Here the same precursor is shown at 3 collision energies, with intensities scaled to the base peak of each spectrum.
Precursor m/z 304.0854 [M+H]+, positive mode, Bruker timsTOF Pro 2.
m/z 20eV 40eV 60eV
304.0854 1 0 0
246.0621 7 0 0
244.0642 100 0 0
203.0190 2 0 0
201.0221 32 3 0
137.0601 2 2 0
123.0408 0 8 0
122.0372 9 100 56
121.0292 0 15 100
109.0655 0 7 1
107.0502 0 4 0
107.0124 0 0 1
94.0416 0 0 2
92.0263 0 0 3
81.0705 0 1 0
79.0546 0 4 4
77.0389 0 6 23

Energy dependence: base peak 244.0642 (C10H14NO4S+) at low CE -> 121.0292 (C7H5O2+) at high CE.
Q: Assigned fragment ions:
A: 244.0642 C10H14NO4S+; 201.0221 C8H9O4S+; 122.0372 C7H6O2+; 121.0292 C7H5O2+; 77.0389 C6H5+
Q: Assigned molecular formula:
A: C12H17NO6S
Q: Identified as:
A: 3-(N-methyl-2,3-dimethoxybenzenesulfonamido)propanoic acid
Q: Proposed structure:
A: COc1cccc(S(=O)(=O)N(C)CCC(=O)O)c1OC
